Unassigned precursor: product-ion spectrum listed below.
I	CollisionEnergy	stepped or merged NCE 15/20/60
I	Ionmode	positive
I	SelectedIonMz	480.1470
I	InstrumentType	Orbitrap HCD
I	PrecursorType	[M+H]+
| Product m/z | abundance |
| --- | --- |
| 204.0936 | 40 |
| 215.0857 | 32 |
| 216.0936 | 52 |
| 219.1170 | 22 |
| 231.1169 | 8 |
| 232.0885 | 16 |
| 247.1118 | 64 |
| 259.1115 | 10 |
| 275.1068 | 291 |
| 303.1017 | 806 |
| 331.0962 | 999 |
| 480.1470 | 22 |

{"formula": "C26H25NO6S", "smiles": "CSCCC(NC(=O)Cc1c(C)c2cc3c(-c4ccc(C)cc4)coc3cc2oc1=O)C(=O)O", "name": "EiM07-29218"}
